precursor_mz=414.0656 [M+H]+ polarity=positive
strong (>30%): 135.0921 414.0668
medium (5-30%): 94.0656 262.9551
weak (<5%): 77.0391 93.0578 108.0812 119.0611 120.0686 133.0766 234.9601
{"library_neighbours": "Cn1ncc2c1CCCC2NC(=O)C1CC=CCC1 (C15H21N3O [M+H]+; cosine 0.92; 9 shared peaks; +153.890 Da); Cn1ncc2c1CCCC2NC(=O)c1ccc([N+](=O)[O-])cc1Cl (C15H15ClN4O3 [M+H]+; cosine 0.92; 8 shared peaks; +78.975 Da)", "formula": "C18H15ClF3N3OS", "smiles": "N(C(=O)c1sc2cc(C(F)(F)F)ccc2c1Cl)C1CCCc2c1cnn2C", "name": "3-chloro-N-(1-methyl-4,5,6,7-tetrahydro-1H-indazol-4-yl)-6-(trifluoromethyl)-1-benzothiophene-2-carboxamide", "instrument": "Bruker timsTOF Pro 2", "collision_energy": "stepped 20/40/60 eV", "ccs": "196.0"}
